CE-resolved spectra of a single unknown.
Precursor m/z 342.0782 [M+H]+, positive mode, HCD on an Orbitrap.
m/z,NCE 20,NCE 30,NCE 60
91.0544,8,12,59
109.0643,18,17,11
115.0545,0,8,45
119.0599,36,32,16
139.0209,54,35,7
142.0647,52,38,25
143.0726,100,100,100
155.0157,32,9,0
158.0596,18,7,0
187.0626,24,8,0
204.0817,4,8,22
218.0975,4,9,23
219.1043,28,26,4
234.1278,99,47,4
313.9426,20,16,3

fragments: 187.0626 C11H9NO2+, 158.0596 C10H8NO+, 155.0157 C7H7O2S+, 143.0726 C10H9N+, 142.0647 C10H8N+, 139.0209 C7H7OS+, 115.0545 C9H7+, 91.0544 C7H7+
formula: C18H15NO4S
smiles: C#CC1(C)OC(=O)N(S(=O)(=O)c2ccc(C)cc2)c2ccccc21
name: 4-Ethynyl-4-methyl-1-tosyl-1,4-dihydro-2H-benzo[d][1,3]oxazin-2-one
